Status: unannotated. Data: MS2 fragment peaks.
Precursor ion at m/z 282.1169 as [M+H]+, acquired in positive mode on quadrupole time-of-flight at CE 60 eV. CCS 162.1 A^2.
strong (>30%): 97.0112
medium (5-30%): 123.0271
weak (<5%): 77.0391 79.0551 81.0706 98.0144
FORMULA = C14H19NO3S
NAME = 3-{[1-(thiophen-2-yl)cyclohexyl]formamido}propanoic acid
SMILES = O=C(O)CCNC(=O)C1(c2cccs2)CCCCC1
